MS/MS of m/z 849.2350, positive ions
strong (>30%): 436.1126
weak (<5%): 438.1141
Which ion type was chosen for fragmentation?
[2M+Na]+
What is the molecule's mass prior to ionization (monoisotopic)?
413.1232
Chemical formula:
C21H23N3O2S2
Instrument:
Bruker timsTOF Pro 2
Collision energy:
60 eV
CCS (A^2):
267.7
